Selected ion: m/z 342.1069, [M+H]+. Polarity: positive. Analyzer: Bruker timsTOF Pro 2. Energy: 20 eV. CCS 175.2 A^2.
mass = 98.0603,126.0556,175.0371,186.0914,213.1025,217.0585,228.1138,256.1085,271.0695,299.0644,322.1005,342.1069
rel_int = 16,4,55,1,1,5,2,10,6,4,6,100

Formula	C15H14F3N3O3
Groups	lactam; benzene ring; trifluoromethyl
Smiles	CN1CC(c2nc(Cc3ccc(OC(F)(F)F)cc3)no2)CC1=O
